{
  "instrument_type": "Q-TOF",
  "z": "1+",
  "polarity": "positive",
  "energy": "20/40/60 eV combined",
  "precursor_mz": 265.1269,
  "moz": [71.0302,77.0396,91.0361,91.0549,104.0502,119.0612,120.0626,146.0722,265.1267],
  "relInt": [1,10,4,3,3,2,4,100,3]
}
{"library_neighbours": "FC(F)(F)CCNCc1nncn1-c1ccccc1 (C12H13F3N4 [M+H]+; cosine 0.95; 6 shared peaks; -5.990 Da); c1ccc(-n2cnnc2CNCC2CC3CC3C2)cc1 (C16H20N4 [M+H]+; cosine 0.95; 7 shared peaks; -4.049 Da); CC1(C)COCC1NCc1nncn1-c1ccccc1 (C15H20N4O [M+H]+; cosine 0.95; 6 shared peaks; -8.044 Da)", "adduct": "[M+H]+", "formula": "C13H14F2N4", "fragments": "146.0722 C8H8N3+, 120.0626 C5H8F2N+, 91.0361 C4H5F2+, 77.0396 C6H5+", "diagnostic_ions": "77.0396 = phenyl", "name": "[(2,2-difluorocyclopropyl)methyl][(4-phenyl-4H-1,2,4-triazol-3-yl)methyl]amine", "smiles": "FC1(F)CC1CNCc1nncn1-c1ccccc1"}
